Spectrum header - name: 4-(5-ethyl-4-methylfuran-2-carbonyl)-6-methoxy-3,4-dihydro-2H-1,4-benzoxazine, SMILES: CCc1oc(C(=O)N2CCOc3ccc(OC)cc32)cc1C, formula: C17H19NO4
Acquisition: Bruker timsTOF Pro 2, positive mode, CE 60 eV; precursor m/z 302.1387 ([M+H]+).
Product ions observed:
strong: 79.0551 [C6H7+]	81.0706 [C6H9+]	137.0604 [C8H9O2+]. medium: 66.0471 [C5H6+]	77.0396 [C6H5+]	94.0417 [C6H6O+]	95.0497 [C6H7O+]	108.0213 [C6H4O2+]	109.0654 [C7H9O+]	121.0526 [C7H7NO+]	122.0370 [C7H6O2+]	149.0478 [C8H7NO2+]. weak: 65.0397 [C5H5+]	80.0503 [C5H6N+]	92.0260 [C6H4O+]	93.0579 [C6H7N+]	104.0494 [C7H6N+]	107.0492 [C7H7O+]	136.0761 [C8H10NO+].
